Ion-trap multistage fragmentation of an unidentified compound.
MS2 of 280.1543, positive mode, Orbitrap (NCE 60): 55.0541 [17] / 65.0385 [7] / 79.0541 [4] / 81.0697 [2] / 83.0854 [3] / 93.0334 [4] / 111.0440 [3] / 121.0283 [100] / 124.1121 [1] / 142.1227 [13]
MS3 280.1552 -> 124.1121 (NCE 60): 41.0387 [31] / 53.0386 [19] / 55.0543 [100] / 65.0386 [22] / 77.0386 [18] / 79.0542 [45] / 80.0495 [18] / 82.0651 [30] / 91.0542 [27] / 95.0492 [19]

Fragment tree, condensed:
C15H22NO4+ -(C7H8O4)-> C8H14N+
1. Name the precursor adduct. [M+H]+
2. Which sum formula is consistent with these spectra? C15H21NO4
3. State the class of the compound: Benzenoids > Benzene and substituted derivatives > Benzoic acids and derivatives
4. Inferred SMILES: O=C(O)CCCCCCCNC(=O)c1ccccc1O
5. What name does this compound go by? Salcaprozic acid
